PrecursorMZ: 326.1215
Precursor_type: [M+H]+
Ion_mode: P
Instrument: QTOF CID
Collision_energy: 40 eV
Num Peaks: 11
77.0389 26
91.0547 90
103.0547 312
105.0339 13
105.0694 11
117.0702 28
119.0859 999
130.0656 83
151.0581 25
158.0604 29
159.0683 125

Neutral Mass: 325.1136
Precursor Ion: C19H20NO2S+
Fragments: 159.0683 C10H9NO+; 130.0656 C9H8N+; 119.0859 C9H11+; 103.0547 C8H7+; 91.0547 C7H7+
Diagnostic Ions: 91.0547 = benzyl/tropylium, 77.0389 = phenyl
Formula: C19H19NO2S
Rdbe: 11
Groups: benzene ring
Smiles: Cc1cc(C)cc(CS(=O)Cc2coc(-c3ccccc3)n2)c1
